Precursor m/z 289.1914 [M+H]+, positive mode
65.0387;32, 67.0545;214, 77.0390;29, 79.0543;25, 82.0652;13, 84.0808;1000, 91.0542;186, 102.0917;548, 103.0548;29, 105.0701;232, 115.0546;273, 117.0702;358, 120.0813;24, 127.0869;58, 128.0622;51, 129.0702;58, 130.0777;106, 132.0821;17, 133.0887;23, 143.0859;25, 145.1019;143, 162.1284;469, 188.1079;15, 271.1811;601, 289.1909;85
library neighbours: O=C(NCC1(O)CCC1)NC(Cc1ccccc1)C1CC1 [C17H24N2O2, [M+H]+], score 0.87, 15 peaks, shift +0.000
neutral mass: 288.1838
formula: C17H24N2O2
smiles: C(NC(=O)NCC1(c2ccccc2C)CC1)C1(O)CCC1
name: 1-[(1-hydroxycyclobutyl)methyl]-3-{[1-(2-methylphenyl)cyclopropyl]methyl}urea
instrument: Bruker timsTOF Pro 2
collision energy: 20/40/60 eV combined
ccs: 166.7
